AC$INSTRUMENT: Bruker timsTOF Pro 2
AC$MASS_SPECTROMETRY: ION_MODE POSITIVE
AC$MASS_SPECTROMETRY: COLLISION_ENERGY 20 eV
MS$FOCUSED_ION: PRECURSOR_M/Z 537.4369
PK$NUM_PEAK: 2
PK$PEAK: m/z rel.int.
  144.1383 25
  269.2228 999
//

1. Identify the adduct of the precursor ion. [2M+H]+
2. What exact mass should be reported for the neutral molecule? 268.2151
3. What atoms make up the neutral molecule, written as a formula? C15H28N2O2
4. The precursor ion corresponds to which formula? C30H57N4O4+
5. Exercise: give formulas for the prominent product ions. 269.2228 C15H29N2O2+
6. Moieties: urea
7. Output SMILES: CCC1(CNC(=O)NCC2CCOC2C(C)C)CC1
